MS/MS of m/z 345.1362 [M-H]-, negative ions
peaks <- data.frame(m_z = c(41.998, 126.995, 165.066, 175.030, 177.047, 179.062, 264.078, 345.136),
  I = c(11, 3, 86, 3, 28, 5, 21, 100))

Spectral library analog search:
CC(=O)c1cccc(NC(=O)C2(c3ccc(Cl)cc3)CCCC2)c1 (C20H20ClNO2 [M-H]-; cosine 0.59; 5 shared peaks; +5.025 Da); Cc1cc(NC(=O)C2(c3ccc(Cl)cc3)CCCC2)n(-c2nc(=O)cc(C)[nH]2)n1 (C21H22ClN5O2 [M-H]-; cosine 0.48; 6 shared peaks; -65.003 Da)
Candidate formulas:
C20H18N4O2 (+1.4 ppm), C11H27ClN4O4S (-2.0 ppm), C9H21ClF2N8O2 (-2.7 ppm), C19H23ClN2O2 (-3.8 ppm), C12H22F4N4OS (-4.5 ppm); 38 CHNOPSFCl formulas within 5 ppm
Formula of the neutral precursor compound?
C19H23ClN2O2
Can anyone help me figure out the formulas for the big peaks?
264.078 C14H15ClNO2-; 165.066 C8H9N2O2-; 41.998 CNO-
Annotation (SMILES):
Cn1cccc1C(O)CNC(=O)C1(c2ccc(Cl)cc2)CCCC1
MS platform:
Orbitrap ID-X
Energy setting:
20% (normalized)
